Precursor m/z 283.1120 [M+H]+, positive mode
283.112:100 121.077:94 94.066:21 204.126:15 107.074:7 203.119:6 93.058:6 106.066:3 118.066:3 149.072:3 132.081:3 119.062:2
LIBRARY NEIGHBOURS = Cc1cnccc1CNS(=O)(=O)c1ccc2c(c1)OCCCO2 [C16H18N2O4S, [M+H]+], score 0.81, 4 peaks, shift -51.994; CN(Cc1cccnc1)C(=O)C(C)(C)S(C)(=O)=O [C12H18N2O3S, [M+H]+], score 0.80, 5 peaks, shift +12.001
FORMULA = C13H18N2O3S
PRECURSOR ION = C13H19N2O3S+
SMILES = Cc1cnccc1CNC(=O)C1(S(C)(=O)=O)CCC1
INSTRUMENT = Bruker timsTOF Pro 2
COLLISION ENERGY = stepped 20/40/60 eV
CCS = 163.7
